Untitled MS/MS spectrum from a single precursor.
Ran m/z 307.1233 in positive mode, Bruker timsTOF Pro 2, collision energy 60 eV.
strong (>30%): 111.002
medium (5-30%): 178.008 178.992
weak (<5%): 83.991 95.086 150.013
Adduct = [M+H]+
Formula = C14H18N4O2S
Smiles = C(=O)(NC1CCCCC1CN)c1cnc2sccn2c1=O
